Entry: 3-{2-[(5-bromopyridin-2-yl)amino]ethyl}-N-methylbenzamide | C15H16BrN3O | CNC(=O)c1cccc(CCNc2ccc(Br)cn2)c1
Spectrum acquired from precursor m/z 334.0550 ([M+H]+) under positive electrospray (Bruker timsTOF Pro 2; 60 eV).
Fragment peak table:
strong (>30%): 77.0388 103.0543
medium (5-30%): 105.0703 131.0497 144.0814 155.9457 184.9709
weak (<5%): 91.0541 118.0662 168.0805 195.0921
